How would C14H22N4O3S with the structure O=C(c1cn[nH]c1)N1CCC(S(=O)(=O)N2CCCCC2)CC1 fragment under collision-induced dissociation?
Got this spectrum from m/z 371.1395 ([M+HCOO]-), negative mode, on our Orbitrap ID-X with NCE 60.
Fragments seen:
S over 30%: [178.0979 [C9H12N3O-]	176.0822 [C9H10N3O-]	148.0432 [C5H10NO2S-]	64.9697 [HO2S-]	63.9619 [O2S-]]
M 5 to 30%: [325.1336 [C14H21N4O3S-]	177.0900 [C9H11N3O-]	122.0354 [C5H4N3O-]	94.0167 [C4H2N2O-]	44.9977]
W up to 5%: [261.1716	136.0512 [C6H6N3O-]	67.0296 [C3H3N2-]]
